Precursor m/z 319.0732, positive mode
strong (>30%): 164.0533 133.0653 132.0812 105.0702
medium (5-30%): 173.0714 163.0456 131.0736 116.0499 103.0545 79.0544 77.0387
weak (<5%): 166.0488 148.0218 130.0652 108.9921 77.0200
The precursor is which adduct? [M+H]+. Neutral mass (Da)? 318.0650. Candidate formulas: C10H21Cl2N2O3P (-2.4 ppm), C8H9ClF2N10 (-2.8 ppm), C13H13F3N2O2S (+3.0 ppm), C10H11F5N2O4 (+6.4 ppm); 82 CHNOPSFCl formulas within 10 ppm. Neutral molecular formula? C13H13F3N2O2S. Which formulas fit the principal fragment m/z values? 173.0714 C10H9N2O+; 105.0702 C8H9+; 103.0545 C8H7+. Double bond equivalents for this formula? 7. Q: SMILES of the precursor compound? Cc1ccc(-c2nnc(SCC(O)C(F)(F)F)o2)cc1C. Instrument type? Bruker timsTOF Pro 2. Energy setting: 40 eV. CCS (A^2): 169.7.
